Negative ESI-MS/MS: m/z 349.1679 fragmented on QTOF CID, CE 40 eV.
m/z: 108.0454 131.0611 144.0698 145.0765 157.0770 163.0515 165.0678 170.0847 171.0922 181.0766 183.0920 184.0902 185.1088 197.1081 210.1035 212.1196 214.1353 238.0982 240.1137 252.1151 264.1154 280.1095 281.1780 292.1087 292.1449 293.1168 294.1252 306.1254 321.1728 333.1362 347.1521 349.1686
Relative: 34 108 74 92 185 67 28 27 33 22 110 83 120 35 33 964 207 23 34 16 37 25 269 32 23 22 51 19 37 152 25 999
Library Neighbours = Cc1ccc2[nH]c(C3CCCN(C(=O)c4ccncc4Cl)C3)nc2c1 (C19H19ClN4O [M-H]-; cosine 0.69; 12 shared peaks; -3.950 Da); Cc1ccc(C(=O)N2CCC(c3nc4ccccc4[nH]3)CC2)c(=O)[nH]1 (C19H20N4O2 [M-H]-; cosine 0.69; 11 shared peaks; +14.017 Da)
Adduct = [M-H]-
Formula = C20H22N4O2
Fragments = 333.1362 C19H17N4O2-, 281.1780 C17H21N4-, 214.1353 C13H16N3-, 212.1196 C13H14N3-, 185.1088 C12H13N2-, 183.0920 C12H11N2-, 157.0770 C10H9N2-, 131.0611 C8H7N2-
Smiles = Cc1ccc2[nH]c(C3CCCN(C(=O)c4cccn(C)c4=O)C3)nc2c1
